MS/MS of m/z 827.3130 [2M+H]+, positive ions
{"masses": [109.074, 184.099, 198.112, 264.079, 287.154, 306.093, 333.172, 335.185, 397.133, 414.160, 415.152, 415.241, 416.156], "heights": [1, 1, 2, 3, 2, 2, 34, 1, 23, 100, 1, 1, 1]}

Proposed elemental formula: C20H23N5O3S
Annotate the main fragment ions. 397.133 C20H21N4O3S+
Structure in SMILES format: c1(C)nn(-c2ccc(S(N)(=O)=O)cc2)c(C)c1CCC(=O)NCc1ccncc1
Instrument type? Bruker timsTOF Pro 2
Collision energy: 60 eV
Collision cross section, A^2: 264.3
